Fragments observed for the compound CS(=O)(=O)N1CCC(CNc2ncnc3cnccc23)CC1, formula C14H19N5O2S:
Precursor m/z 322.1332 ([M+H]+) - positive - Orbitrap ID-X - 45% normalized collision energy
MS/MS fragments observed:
x:69.0697 ab:12
x:96.0806 ab:12
x:97.0885 ab:5
x:98.0963 ab:22
x:108.0113 ab:8
x:122.0269 ab:5
x:147.0665 ab:22
x:176.0741 ab:100
x:322.1333 ab:16
